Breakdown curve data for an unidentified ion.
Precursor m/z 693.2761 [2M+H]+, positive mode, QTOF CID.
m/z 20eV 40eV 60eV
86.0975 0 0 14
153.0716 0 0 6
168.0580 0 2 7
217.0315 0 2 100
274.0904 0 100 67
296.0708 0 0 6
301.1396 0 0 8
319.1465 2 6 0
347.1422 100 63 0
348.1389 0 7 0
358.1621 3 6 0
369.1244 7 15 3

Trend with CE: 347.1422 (C18H23N2O3S+) dominant early, 217.0315 (C12H9O2S+) dominant late.
- What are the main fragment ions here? 347.1422 C18H23N2O3S+, 274.0904 C15H16NO2S+, 217.0315 C12H9O2S+, 86.0975 C5H12N+
- Top-ranked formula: C18H22N2O3S
- What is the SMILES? CN(C)C(=O)C(C)(C)NS(=O)(=O)c1ccccc1-c1ccccc1
